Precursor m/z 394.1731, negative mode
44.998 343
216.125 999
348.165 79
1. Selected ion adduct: [M+HCOO]-
2. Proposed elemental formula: C16H23N5O4
3. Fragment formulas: 216.125 C11H14N5-
4. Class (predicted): Nucleosides, nucleotides, and analogues / Purine nucleosides
5. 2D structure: OCC1OC(n2cnc3c(NC4CCCCC4)ncnc32)C(O)C1O
6. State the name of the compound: N6-Cyclohexyladenosine
7. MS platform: Orbitrap ID-X
8. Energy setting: NCE 20
